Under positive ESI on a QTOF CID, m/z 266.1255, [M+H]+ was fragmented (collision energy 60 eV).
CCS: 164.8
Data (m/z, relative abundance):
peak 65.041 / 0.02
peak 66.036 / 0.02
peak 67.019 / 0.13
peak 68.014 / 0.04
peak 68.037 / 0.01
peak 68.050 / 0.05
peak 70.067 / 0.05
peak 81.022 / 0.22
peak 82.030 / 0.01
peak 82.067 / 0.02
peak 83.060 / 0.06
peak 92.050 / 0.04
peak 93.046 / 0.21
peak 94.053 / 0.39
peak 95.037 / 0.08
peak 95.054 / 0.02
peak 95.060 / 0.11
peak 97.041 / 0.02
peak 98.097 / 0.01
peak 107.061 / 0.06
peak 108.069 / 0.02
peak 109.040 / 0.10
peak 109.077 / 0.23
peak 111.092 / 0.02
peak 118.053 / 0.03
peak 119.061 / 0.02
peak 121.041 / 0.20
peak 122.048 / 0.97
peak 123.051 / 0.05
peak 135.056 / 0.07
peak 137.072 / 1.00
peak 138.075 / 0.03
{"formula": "C11H15N5O3", "rdbe": "7", "groups": "amide; phenol; pyrazole", "smiles": "CCc1c(C(=O)N(C)Cc2noc(O)n2)cnn1C"}
